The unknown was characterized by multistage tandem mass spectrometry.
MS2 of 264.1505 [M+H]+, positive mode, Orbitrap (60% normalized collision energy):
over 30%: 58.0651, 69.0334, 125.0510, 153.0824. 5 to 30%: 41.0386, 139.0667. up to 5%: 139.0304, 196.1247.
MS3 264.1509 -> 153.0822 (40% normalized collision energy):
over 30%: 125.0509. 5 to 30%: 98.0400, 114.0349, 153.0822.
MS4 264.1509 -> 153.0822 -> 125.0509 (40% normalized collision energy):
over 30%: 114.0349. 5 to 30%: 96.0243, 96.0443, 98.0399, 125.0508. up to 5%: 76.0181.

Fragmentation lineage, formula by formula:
C14H19FN3O+ -(C6H9NO)-> C8H10FN2+ -(C2H4)-> C6H6FN2+
- Identify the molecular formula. C14H18FN3O
- Candidate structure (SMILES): O=C(C1CC1)N1CCCN(c2cccc(F)n2)CC1
